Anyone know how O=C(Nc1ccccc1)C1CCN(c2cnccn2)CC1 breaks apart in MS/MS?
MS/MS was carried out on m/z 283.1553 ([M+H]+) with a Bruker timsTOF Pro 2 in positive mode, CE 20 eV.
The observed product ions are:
Strong, 30-100%: 283.1560 [C16H19N4O+], 190.0980 [C10H12N3O+]
Medium, 5-30%: 162.1030 [C9H12N3+], 108.0561 [C5H6N3+]
Ion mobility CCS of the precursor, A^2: 167.3
